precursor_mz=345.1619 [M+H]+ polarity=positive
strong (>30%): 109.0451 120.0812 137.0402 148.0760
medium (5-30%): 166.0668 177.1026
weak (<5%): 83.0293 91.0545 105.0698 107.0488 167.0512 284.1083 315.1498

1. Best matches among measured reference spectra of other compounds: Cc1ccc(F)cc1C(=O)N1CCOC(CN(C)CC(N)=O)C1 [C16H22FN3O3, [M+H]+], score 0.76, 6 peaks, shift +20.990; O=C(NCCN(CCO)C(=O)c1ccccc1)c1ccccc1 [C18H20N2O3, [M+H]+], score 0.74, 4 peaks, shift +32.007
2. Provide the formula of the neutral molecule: C19H21FN2O3
3. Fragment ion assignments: 177.1026 C10H13N2O+, 148.0760 C9H10NO+, 137.0402 C8H6FO+, 120.0812 C8H10N+, 109.0451 C7H6F+
4. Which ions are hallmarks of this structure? 109.0451 = fluorobenzyl
5. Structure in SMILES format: CNC(=O)c1ccc(CN(C)Cc2cc(F)cc3c2OCOC3)cc1
6. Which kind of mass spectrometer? Bruker timsTOF Pro 2
7. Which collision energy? 40 eV
8. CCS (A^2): 182.5
